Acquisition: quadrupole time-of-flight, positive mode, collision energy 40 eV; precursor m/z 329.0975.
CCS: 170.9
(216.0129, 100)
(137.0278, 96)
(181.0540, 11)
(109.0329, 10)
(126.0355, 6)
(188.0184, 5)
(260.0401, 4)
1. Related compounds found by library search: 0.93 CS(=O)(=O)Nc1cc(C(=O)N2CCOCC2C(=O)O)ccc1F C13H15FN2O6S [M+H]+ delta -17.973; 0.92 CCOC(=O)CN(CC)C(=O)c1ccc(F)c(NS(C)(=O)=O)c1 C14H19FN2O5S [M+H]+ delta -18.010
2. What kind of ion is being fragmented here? [M+H]+
3. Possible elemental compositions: C14H17FN2O4S (+2.8 ppm), C14H12N6O4 (-5.4 ppm), C22H16OS (-6.0 ppm); 79 CHNOPSFCl formulas within 10 ppm
4. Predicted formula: C14H17FN2O4S
5. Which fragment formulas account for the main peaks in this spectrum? 260.0401 C10H11FNO4S+; 216.0129 C8H7FNO3S+; 188.0184 C7H7FNO2S+
6. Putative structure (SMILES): c1cc(F)c(NS(C)(=O)=O)cc1C(=O)N1CCOCC12CC2
